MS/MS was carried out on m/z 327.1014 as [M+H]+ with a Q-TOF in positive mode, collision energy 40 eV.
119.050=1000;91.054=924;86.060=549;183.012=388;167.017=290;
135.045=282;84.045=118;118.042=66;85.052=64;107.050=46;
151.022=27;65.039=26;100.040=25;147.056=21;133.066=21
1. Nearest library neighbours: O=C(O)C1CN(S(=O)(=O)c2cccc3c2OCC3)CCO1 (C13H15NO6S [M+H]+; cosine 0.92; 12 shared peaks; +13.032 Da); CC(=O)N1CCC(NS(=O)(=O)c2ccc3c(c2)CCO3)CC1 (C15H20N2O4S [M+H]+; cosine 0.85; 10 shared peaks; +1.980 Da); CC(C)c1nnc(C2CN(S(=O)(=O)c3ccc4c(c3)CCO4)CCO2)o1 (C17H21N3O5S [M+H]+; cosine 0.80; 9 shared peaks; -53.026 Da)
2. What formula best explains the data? C14H18N2O5S
3. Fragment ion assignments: 183.012 C8H7O3S+; 167.017 C8H7O2S+; 119.050 C8H7O+; 91.054 C7H7+; 86.060 C4H8NO+
4. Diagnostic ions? 91.054 = benzyl/tropylium
5. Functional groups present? amide, sulfonamide, benzene ring, morpholine
6. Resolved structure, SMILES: CNC(=O)C1CN(S(=O)(=O)c2cccc3c2OCC3)CCO1
